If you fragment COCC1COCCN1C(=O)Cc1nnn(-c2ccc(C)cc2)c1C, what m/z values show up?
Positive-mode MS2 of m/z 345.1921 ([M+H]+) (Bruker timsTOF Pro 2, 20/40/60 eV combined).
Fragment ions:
big peaks (>30%): 158.096, 345.193 [C18H25N4O3+]. mid-size peaks (5-30%): 98.060 [C5H8NO+], 100.076 [C5H10NO+], 115.055, 128.071 [C6H10NO2+], 130.087 [C6H12NO2+], 143.074, 157.089, 186.093, 317.188. small peaks (<5%): 91.055 [C7H7+], 142.066, 188.108, 214.099 [C12H12N3O+].
Ion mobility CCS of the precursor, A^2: 186.4
